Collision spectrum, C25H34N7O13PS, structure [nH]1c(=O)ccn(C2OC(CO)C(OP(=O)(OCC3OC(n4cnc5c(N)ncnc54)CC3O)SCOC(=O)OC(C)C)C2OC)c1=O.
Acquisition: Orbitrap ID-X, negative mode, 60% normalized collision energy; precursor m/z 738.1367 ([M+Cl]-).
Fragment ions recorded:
# m/z | 相対強度 | 帰属
57.0341 | 3 | C3H5O-
78.9586 | 92 | O3P-
94.9358 | 10 | 
96.9692 | 8 | H2O4P-
107.0358 | 3 | 
110.9849 | 3 | 
111.0196 | 100 | C4H3N2O2-
134.0468 | 68 | C5H4N5-
134.9849 | 4 | 
139.0160 | 4 | 
176.9955 | 5 | 
